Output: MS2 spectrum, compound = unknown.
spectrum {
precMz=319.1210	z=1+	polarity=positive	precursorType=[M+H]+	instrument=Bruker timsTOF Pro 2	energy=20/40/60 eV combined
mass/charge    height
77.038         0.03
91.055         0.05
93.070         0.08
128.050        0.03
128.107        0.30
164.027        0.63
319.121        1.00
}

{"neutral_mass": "318.1135", "precursor_ion": "C17H20ClN2O2+", "fragments": "164.027 C9H7ClN+; 128.107 C7H14NO+; 93.070 C7H9+; 91.055 C7H7+; 77.038 C6H5+", "diagnostic_ions": "77.038 = phenyl", "formula": "C17H19ClN2O2", "rdbe": "9", "groups": "amide; alcohol; benzene ring; indole; piperidine; pyrrolidine; aryl chloride", "smiles": "O=C(Cc1c[nH]c2ccc(Cl)cc12)N1C2CCC1CC(O)C2"}
